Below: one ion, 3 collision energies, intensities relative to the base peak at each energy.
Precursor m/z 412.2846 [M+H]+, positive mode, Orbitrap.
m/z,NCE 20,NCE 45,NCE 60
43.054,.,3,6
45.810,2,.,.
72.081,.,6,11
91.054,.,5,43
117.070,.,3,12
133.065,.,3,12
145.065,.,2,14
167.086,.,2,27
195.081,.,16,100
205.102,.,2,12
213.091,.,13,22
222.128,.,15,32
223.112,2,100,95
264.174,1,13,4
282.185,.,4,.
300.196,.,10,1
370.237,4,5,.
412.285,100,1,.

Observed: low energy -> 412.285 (C26H38NO3+) base peak; high energy -> 195.081 (C14H11O+) base peak.
Assigned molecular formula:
C26H37NO3
Based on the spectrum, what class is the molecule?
Diphenylmethanes
SMILES:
CC(C)C(=O)Oc1ccc(CO)cc1C(CCN(C(C)C)C(C)C)c1ccccc1
Chemical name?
Fesoterodine
